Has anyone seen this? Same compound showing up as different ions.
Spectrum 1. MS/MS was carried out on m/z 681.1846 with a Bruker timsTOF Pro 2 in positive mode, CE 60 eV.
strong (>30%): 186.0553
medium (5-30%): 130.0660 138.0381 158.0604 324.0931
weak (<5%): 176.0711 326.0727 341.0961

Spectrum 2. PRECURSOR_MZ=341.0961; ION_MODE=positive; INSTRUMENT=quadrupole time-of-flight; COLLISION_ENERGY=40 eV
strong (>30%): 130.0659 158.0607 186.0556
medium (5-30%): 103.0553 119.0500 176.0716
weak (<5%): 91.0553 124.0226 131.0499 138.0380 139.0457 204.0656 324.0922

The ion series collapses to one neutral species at 340.0887 from 681.1846 as [2M+H]+; 340.0888 from 341.0961 as [M+H]+.
Q: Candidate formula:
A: C18H16N2O3S
Q: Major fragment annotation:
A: from the [2M+H]+ precursor, 186.0553 C11H8NO2+, 158.0604 C10H8NO+, 138.0381 C7H8NS+, 130.0660 C9H8N+
Q: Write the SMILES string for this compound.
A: Cc1ccc(-c2ocnc2C(=O)Nc2ccc(S(C)=O)cc2)cc1
Q: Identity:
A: N-(4-methanesulfinylphenyl)-5-(4-methylphenyl)-1,3-oxazole-4-carboxamide
